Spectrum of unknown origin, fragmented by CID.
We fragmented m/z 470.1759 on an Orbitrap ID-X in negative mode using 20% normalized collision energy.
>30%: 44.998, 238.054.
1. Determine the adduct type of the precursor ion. [M+HCOO]-
2. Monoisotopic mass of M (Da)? 425.1773
3. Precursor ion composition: C24H28N3O5S-
4. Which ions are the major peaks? 238.054 C11H12NO3S-
5. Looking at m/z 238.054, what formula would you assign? C11H12NO3S-
6. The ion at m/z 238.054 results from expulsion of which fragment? C13H16N2O2
7. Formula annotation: C23H27N3O3S
8. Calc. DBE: 12
9. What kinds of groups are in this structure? amide; nitrile; sulfonamide; benzene ring
10. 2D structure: CC(=O)N1CCCc2ccc(S(=O)(=O)N(Cc3ccc(C#N)cc3)CC(C)C)cc21
